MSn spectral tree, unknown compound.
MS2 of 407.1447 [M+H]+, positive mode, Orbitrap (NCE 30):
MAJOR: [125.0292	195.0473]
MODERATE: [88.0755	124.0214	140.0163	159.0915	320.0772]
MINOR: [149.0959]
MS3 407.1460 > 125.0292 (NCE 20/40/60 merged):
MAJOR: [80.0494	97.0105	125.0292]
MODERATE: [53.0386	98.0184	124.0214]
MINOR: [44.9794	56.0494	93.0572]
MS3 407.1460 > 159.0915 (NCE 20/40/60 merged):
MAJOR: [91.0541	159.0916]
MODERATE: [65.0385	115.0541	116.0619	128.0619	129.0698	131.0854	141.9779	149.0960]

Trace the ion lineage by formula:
C20H27N2O3S2+ -(C14H20NO3S)-> C6H7NS+
Q: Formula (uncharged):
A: C20H26N2O3S2
Q: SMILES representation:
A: O=S(=O)(NCC(c1cccs1)N1CCOCC1)c1ccc2c(c1)CCCC2
